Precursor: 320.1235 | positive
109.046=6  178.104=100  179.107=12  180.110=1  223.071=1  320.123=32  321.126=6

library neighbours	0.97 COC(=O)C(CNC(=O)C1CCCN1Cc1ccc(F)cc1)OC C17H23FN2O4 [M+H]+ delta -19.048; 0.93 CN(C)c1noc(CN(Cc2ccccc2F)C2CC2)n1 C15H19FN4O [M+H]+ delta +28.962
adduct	[M+H]+
candidate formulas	C10H18ClN7O3 (+0.8 ppm), C10H17F4N3O4 (+2.2 ppm), C16H18FN3OS (+2.4 ppm), C15H23ClFNOS (-3.3 ppm), C16H15F2N3O2 (+9.4 ppm); 48 CHNOPSFCl formulas within 10 ppm
formula	C16H18FN3OS
fragments	178.104 C11H13FN+; 109.046 C7H6F+
rdbe	9
smiles	Cc1cnc(NC(=O)C2CCCN2Cc2ccc(F)cc2)s1
instrument	Bruker timsTOF Pro 2
collision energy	20 eV
ccs	173.5
